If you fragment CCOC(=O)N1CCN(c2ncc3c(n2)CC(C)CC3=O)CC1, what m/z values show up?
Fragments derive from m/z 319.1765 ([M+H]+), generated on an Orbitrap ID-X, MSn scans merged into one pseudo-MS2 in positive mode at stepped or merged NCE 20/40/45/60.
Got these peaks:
strong (>30%): 204.1130 [C11H14N3O+] 231.1240 [C12H15N4O+] 273.1345 [C14H17N4O2+] 319.1762 [C16H23N4O3+]
medium (5-30%): 69.0334 [C4H5O+] 134.0711 [C7H8N3+] 162.0660 [C8H8N3O+] 230.1287 [C13H16N3O+] 247.1551 [C13H19N4O+]
weak (<5%): 70.0286 [C3H4NO+] 88.0390 [C3H6NO2+] 94.0286 [C5H4NO+] 107.0602 [C6H7N2+] 135.0551 [C7H7N2O+] 178.0974 [C9H12N3O+] 188.0817 [C10H10N3O+] 203.0926 [C10H11N4O+]
